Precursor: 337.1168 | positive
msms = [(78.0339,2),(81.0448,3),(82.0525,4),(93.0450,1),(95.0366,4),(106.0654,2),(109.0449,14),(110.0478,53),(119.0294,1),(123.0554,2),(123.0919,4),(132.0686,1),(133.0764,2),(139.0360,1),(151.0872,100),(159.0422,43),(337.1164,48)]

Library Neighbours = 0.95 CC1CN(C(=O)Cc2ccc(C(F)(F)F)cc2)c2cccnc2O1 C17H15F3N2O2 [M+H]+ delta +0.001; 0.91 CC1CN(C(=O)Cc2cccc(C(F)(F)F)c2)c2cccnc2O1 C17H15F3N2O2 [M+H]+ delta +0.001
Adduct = [M+H]+
Neutral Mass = 336.1086
Candidate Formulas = C13H17N6O3P (-1.3 ppm), C12H21N2O7P (+2.6 ppm), C17H15F3N2O2 (+2.9 ppm), C7H19F3N8S2 (-9.2 ppm); 81 CHNOPSFCl formulas within 10 ppm
Formula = C17H15F3N2O2
Fragments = 159.0422 C8H6F3+, 110.0478 C5H6N2O+, 109.0449 C7H6F+
Groups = amide, benzene ring, pyridine, trifluoromethyl
Smiles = FC(F)(F)c1ccccc1CC(=O)N1CC(C)Oc2ncccc21
Instrument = Bruker timsTOF Pro 2
Collision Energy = 20/40/60 eV combined
Ccs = 170.1
